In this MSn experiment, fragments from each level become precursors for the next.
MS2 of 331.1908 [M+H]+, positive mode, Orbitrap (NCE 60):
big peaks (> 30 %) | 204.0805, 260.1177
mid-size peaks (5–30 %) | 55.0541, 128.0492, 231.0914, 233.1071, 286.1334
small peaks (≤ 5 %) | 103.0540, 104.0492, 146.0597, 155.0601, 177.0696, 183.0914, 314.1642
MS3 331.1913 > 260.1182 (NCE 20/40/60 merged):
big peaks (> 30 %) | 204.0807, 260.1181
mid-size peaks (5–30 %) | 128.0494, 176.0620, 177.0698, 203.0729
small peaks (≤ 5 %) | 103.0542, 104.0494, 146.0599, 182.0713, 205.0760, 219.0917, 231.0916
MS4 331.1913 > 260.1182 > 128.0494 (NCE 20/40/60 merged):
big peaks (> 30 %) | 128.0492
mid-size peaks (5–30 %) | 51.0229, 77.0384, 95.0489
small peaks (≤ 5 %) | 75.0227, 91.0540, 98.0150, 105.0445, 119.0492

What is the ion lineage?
C21H23N4+ -(C4H9N)-> C17H14N3+
formula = C21H22N4
smiles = C1CN(c2cnc(-c3ccccc3)c(-c3ccccc3)n2)CCC1N
name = 1-(5,6-DIPHENYLPYRAZIN-2-YL)PIPERIDIN-4-AMINE
